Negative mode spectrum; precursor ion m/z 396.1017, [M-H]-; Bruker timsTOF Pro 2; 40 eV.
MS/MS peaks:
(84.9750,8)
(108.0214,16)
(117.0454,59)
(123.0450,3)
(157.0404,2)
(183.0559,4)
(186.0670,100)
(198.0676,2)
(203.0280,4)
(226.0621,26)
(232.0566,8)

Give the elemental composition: C20H19N3O4S
Connectivity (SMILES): COc1ccc(OCC(=O)N2CSCC2C(=O)Nc2ccc(C#N)cc2)cc1
